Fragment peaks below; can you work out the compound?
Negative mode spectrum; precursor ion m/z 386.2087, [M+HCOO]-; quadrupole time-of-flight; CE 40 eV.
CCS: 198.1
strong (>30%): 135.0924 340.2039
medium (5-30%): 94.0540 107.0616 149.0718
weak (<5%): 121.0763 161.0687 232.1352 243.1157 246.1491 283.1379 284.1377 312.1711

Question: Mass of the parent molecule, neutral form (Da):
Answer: 341.2103
Question: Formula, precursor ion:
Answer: C21H28N3O4-
Question: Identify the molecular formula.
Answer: C20H27N3O2
Question: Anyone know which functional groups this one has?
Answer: amide; benzene ring; imidazole
Question: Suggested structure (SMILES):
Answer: Cc1ncc2n1CC(C(=O)NCc1cccc(OCC(C)C)c1)CC2
